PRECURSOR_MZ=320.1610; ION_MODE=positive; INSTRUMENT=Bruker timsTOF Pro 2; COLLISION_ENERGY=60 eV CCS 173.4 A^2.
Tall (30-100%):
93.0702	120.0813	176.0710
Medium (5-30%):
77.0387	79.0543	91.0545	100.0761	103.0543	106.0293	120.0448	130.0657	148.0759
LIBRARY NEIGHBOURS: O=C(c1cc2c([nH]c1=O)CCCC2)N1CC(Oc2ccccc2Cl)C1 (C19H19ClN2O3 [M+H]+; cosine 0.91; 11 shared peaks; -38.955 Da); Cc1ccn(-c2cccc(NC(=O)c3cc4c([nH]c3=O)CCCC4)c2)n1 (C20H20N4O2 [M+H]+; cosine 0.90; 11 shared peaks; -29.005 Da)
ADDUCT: [M+H]+
FORMULA: C16H21N3O4
SMILES: NC(=O)C1(O)CCCN(C(=O)c2cc3c([nH]c2=O)CCCC3)C1
NAME: 3-hydroxy-1-(2-oxo-1,2,5,6,7,8-hexahydroquinoline-3-carbonyl)piperidine-3-carboxamide
